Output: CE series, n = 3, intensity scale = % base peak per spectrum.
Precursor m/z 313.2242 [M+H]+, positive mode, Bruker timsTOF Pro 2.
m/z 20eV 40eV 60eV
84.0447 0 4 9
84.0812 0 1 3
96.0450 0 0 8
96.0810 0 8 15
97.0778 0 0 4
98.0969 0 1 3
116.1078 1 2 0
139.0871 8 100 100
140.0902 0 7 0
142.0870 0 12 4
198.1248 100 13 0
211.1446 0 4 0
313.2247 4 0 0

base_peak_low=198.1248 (C9H16N3O2+); base_peak_high=139.0871 (C7H11N2O+)
Annotate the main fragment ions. 198.1248 C9H16N3O2+, 142.0870 C7H12NO2+, 139.0871 C7H11N2O+, 96.0810 C6H10N+. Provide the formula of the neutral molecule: C15H28N4O3. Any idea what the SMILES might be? C1CN(CC(=O)NC)CCC1NC(=O)N1CC(C)OC(C)C1. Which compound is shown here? 2,6-dimethyl-N-{1-[(methylcarbamoyl)methyl]piperidin-4-yl}morpholine-4-carboxamide.
